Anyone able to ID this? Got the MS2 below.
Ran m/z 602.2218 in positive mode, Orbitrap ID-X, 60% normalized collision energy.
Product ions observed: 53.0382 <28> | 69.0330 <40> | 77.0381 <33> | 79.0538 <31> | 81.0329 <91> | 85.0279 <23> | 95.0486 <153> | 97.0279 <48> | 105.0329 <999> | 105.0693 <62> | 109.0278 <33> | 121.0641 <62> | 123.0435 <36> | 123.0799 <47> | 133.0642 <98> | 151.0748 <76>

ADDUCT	[M+NH4]+
NEUTRAL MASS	584.1894
PRECURSOR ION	C30H36NO12+
FRAGMENTS	133.0642 C9H9O+, 105.0329 C7H5O+, 95.0486 C6H7O+
DIAGNOSTIC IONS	105.0329 = benzoyl
FORMULA	C30H32O12
RDBE	15
CLASS	Lipids and lipid-like molecules > Prenol lipids
NP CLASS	Terpenoids > Monoterpenoids
GROUPS	ester, lactone, alcohol, glycoside, benzene ring
NAME	Benzoylalbiflorin
SMILES	CC12CC(O)C3CC1(OC1OC(COC(=O)c4ccccc4)C(O)C(O)C1O)C3(COC(=O)c1ccccc1)C(=O)O2
